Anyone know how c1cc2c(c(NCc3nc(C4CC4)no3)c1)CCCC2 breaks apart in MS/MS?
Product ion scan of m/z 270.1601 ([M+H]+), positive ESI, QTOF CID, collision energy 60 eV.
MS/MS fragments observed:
91.0543 [25] = C7H7+
103.0542 [7] = C8H7+
115.0541 [13] = C9H7+
116.0600 [8]
117.0578 [11] = C8H7N+
118.0642 [12] = C8H8N+
119.0723 [7] = C8H9N+
130.0659 [72] = C9H8N+
131.0742 [7] = C9H9N+
143.0743 [12] = C10H9N+
144.0811 [100] = C10H10N+
145.0885 [60] = C10H11N+
CCS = 168.8
